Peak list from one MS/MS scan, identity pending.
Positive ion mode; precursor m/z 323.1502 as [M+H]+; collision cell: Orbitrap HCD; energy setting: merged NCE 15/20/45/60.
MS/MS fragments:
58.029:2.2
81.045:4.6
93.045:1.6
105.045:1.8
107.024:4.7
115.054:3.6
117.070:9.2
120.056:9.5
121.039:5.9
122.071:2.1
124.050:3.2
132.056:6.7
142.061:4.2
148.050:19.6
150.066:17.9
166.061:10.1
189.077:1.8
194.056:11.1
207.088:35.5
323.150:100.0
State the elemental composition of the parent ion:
C18H19N4O2+
Anyone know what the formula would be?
C18H18N4O2
RDBE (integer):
12
SMILES:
CN(C(=O)c1cc(=O)[nH]c2ncn(C)c12)C1Cc2ccccc2C1
